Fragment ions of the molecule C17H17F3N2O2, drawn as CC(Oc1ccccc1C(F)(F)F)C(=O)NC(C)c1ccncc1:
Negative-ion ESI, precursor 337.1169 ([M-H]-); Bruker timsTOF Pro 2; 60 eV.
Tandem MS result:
[121.009 | 13; 141.015 | 9; 161.023 | 100]
